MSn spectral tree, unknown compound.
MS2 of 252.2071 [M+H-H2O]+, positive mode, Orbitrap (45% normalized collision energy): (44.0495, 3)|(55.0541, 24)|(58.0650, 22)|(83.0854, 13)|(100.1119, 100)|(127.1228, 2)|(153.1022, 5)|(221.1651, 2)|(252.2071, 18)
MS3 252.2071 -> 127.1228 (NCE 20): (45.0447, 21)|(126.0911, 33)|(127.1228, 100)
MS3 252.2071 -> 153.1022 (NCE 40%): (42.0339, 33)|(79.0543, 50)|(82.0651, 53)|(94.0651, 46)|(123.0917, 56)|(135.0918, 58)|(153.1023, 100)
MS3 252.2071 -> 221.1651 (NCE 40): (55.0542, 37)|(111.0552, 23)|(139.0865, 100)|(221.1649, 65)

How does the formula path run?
C14H26N3O+ -(C7H11NO)-> C7H15N2+
C14H26N3O+ -(C6H13N)-> C8H13N2O+
C14H26N3O+ -(CH5N)-> C13H21N2O+
FORMULA	C14H27N3O2
SMILES	C12CCOCC1(C(=O)NCC(N)(CC)CC)CNC2
